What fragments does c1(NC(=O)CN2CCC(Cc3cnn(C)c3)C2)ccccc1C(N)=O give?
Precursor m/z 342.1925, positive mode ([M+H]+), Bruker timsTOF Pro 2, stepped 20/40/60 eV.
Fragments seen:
94.0661/5 [C6H8N+]
95.0616/35 [C5H7N2+]
135.0928/51 [C8H11N2+]
178.1349/100 [C10H16N3+]
325.1677/13 [C18H21N4O2+]
342.1937/29 [C18H24N5O2+]
CCS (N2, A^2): 185.6
